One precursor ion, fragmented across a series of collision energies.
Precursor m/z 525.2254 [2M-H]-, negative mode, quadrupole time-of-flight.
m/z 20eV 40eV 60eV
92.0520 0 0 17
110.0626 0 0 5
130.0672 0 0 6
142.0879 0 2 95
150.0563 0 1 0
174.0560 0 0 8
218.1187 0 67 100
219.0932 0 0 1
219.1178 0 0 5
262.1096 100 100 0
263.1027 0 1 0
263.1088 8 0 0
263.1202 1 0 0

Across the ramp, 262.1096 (C14H16NO4-) is the base peak at the low end and 218.1187 (C13H16NO2-) at the high end.
{"fragments": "262.1096 C14H16NO4-, 218.1187 C13H16NO2-, 142.0879 C7H12NO2-, 92.0520 C6H6N-", "formula": "C14H17NO4", "smiles": "COCC1(C(=O)Nc2cccc(C(=O)O)c2)CCC1"}
